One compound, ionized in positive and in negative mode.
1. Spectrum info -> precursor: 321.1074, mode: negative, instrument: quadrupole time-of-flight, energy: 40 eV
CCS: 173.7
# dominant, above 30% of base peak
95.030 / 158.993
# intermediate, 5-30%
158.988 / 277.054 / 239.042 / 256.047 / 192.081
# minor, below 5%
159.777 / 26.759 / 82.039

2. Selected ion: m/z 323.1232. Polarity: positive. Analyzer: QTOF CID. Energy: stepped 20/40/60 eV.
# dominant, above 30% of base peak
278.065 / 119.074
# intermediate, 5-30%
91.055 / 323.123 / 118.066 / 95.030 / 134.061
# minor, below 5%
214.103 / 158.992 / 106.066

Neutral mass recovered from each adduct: 322.1147 from 321.1074 as [M-H]-; 322.1159 from 323.1232 as [M+H]+.
{"formula": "C16H19FN2O2S", "fragments": "from the [M-H]- precursor, 158.993 C6H4FO2S-; 95.030 C6H4F-", "smiles": "N(c1cc(CN(C)C)ccc1C)S(=O)(=O)c1ccccc1F"}
